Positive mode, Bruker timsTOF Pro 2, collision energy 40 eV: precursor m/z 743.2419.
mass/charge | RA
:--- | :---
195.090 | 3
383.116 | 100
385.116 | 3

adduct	[2M+Na]+
formula	C17H20N4O3S
name	3-({[1-(3,5-dimethylphenyl)-1H-imidazol-2-yl]sulfonyl}methyl)-5-propyl-1,2,4-oxadiazole
smiles	CCCc1nc(CS(=O)(=O)c2nccn2-c2cc(C)cc(C)c2)no1
